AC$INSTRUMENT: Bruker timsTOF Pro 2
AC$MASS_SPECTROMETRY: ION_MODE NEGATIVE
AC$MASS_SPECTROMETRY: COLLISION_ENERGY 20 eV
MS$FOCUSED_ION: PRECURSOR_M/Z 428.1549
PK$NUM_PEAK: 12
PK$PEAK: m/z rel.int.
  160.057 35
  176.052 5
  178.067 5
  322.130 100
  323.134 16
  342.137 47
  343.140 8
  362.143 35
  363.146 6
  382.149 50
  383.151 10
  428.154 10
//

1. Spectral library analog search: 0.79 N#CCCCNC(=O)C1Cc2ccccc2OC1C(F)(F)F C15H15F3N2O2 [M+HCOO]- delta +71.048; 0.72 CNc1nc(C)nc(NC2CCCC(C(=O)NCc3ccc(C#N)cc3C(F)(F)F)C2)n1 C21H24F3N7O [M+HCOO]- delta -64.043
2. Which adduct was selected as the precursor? [M+HCOO]-
3. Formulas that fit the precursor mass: C17H20F3N5O2 (-0.6 ppm), C13H26ClN5O6 (-1.2 ppm), C23H18FN5 (+5.4 ppm), C11H22F5N5O4 (-6.5 ppm); 86 CHNOPSFCl formulas within 10 ppm
4. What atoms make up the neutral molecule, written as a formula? C17H20F3N5O2
5. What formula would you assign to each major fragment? 382.149 C17H19F3N5O2-; 342.137 C17H17FN5O2-; 322.130 C17H16N5O2-
6. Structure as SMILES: Cc1ccc(CNC(=O)NC2CCc3ncnn3C2)c(OCC(F)(F)F)c1
